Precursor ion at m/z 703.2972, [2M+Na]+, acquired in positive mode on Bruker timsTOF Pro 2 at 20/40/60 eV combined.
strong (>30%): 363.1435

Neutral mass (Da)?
340.1535
Which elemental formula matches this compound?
C18H20N4O3
Annotate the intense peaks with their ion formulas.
363.1435 C18H20N4NaO3+
